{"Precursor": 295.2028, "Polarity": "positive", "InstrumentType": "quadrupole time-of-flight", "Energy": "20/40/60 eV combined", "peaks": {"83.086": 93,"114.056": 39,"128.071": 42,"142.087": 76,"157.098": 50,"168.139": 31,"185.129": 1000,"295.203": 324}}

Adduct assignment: [M+H]+. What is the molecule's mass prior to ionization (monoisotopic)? 294.1943. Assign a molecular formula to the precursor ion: C16H27N2O3+. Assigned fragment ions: 185.129 C9H17N2O2+; 142.087 C7H12NO2+; 83.086 C6H11+. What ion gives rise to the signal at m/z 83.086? C6H11+. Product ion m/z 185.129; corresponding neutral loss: C7H10O. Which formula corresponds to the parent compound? C16H26N2O3. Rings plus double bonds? 5. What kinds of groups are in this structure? lactone, amide, tertiary amine. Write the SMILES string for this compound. O=C1OCCC1N1CCCN(C(=O)CC2CCCC2)CC1.
